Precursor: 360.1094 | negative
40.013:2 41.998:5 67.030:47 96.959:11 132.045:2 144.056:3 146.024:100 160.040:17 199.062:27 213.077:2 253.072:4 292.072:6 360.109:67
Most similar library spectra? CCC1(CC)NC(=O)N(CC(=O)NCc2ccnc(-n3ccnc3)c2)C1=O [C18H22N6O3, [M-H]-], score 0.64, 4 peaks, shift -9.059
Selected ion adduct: [M-H]-
Provide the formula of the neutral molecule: C19H15N5O3
What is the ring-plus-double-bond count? 15
Structure, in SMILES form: O=C(CN1C(=O)c2ccccc2C1=O)NCc1cccnc1-n1ccnc1
MS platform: Orbitrap ID-X
Energy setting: NCE 20%
